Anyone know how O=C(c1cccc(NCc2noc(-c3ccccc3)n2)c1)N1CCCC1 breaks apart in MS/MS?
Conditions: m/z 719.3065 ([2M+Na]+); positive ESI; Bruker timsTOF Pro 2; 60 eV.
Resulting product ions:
- over 30%: 225.101 [C12H14N2NaO+], 371.148 [C20H20N4NaO2+]
- 5 to 30%: 203.120, 131.060 [C8H7N2+], 272.079 [C15H11N3NaO+], 198.090 [C11H13NNaO+], 300.075 [C16H11N3NaO2+]
- up to 5%: 227.131 [C13H15N4+]
Ion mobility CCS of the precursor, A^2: 261.8
